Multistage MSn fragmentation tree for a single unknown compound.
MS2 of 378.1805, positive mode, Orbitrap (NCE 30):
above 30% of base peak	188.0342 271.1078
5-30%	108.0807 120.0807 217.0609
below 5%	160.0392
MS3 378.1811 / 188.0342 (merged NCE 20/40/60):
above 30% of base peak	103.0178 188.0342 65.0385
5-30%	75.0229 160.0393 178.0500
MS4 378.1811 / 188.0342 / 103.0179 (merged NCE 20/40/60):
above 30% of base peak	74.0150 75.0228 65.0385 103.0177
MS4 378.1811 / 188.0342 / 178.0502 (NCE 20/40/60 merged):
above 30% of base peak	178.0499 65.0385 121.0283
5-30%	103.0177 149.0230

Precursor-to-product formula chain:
C22H24N3O3+, minus C12H18N2 gives C10H6NO3+, minus C3H3NO2 gives C7H3O+
{"adduct": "[M+H]+", "formula": "C22H23N3O3", "smiles": "CN1C(=O)c2ccc(C(=O)N3CCC(N(C)c4ccccc4)CC3)cc2C1=O"}
